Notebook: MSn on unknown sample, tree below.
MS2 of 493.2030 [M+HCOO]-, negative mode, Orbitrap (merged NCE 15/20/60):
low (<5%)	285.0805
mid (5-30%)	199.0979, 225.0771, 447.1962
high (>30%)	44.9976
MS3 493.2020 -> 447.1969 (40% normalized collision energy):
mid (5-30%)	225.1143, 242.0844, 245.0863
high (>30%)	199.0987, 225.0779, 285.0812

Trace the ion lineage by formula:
C25H29N6O3S- -(CH2O2)-> C24H27N6OS-
1. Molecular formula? C24H28N6OS
2. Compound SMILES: O=C(Cn1ccnc1-c1ccnc(N2CCSCC2)c1)N1CCN(c2ccccc2)CC1
3. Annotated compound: 1-(4-PHENYLPIPERAZIN-1-YL)-2-{2-[2-(THIOMORPHOLIN-4-YL)PYRIDIN-4-YL]-1H-IMIDAZOL-1-YL}ETHAN-1-ONE
